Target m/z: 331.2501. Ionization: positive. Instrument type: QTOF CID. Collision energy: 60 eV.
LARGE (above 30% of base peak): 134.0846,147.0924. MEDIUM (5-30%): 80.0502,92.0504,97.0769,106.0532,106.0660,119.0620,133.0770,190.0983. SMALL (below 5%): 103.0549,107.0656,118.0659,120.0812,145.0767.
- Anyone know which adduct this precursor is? [M+H]+
- Which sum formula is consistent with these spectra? C19H30N4O
- Predicted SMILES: CN(C(=O)NCCc1cnc(C2CC2)nc1)C(C)C1CCCCC1
